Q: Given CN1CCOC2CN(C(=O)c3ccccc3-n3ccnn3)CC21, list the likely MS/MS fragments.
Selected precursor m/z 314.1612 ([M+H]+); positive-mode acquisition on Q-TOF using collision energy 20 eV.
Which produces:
mz;Rel. Int.;Annotation
82.0654;39;C5H8N+
112.0762;41;C6H10NO+
125.0711;23;C6H9N2O+
126.0919;75;C7H12NO+
144.0451;169;C9H6NO+
146.0606;87;C9H8NO+
169.0973;46;C8H13N2O2+
172.0512;81;C9H6N3O+
185.0716;29;
211.0869;30;C13H11N2O+
229.0976;43;C13H13N2O2+
286.1557;554;
314.1615;999;C16H20N5O2+
Ion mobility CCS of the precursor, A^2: 163.7
